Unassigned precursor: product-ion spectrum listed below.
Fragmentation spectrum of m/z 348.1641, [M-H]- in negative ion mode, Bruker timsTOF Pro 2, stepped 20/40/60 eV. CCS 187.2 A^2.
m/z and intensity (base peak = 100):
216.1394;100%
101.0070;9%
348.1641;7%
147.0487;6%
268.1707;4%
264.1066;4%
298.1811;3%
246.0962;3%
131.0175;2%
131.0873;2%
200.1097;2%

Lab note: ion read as [M-H]-, so M = 348.1641 + 1.0073 = 349.1714 Da.
Considering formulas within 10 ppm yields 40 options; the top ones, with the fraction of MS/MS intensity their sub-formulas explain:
C19H27NO3S +0.6 ppm, 100%
C9H25F2N7O3S +1.8 ppm, 99%
C13H28N5O2PS +3.6 ppm, 100%
C12H24FN7O2S +5.0 ppm, 100%
Result: C19H27NO3S (+0.6 ppm, RDBE 7). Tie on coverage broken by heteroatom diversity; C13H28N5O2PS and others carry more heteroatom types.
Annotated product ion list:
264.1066 C14H18NO2S-, loss of C5H8O
216.1394 C14H18NO-, loss of C5H8O2S
147.0487 C6H11O2S-, loss of C13H15NO
101.0070 C4H5OS-, loss of C15H21NO2
Cleaved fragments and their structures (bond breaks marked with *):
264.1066 *S(=O)CC(=O)NC(C)c1ccc2c(c1)CCCC2
216.1394 *CC(=O)NC(C)c1ccc2c(c1)CCCC2
147.0487 *CS(=O)C1CCOCC1
What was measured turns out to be CC(NC(=O)CS(=O)C1CCOCC1)c1ccc2c(c1)CCCC2, i.e. C19H27NO3S.
